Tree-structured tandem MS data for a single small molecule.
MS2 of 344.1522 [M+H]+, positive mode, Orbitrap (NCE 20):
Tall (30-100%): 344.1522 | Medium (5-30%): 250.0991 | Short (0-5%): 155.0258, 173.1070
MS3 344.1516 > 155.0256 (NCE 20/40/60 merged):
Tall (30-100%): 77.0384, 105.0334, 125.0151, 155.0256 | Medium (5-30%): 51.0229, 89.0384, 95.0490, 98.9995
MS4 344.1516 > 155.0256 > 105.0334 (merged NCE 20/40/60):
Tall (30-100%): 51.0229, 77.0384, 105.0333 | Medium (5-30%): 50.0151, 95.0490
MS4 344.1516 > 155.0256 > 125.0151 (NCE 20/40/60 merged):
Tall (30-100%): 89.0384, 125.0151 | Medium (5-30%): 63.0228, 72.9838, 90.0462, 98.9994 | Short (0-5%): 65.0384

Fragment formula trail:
C19H23ClN3O+ -(C11H15N3)-> C8H8ClO+ -(CH3Cl)-> C7H5O+
C19H23ClN3O+ -(C11H15N3)-> C8H8ClO+ -(CH2O)-> C7H6Cl+
formula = C19H22ClN3O
smiles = c1(CN2CCC3CN(c4ccccn4)CC32)cccc(OC)c1Cl
